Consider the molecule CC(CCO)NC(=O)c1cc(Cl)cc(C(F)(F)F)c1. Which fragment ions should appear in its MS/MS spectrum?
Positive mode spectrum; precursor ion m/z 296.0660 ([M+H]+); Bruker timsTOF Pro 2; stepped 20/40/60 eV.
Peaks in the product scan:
strong (>30%): 178.9877 [C7H3ClF3+], 206.9826 [C8H3ClF3O+], 278.0559 [C12H12ClF3NO+]
medium (5-30%): 144.0189, 224.0091 [C8H6ClF3NO+], 250.0245 [C10H8ClF3NO+], 296.0668 [C12H14ClF3NO2+]
